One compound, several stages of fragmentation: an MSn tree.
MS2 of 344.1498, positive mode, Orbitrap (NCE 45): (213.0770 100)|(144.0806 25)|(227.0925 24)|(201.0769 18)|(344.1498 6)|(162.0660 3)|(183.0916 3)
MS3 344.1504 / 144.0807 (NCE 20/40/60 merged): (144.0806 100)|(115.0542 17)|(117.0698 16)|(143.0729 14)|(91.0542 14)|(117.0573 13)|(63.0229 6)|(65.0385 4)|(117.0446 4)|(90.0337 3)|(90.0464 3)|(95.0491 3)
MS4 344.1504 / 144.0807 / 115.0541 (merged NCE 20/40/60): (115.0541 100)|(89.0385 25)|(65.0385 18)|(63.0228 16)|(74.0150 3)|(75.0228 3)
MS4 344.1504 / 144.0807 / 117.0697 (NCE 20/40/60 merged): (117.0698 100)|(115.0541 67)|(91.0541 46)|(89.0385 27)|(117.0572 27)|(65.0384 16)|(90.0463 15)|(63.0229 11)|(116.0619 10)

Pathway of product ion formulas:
C20H18N5O+, minus C10H8N4O gives C10H10N+, minus CH3N gives C9H7+
C20H18N5O+, minus C10H8N4O gives C10H10N+, minus CHN gives C9H9+
Anyone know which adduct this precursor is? [M+H]+
What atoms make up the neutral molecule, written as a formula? C20H17N5O
Which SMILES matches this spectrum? c1coc(-c2ccnc3nc(CCCc4c[nH]c5ccccc45)nn23)c1
Which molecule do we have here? 7-(2-furyl)-2-[3-(1H-indol-3-yl)propyl][1,2,4]triazolo[1,5-a]pyrimidine
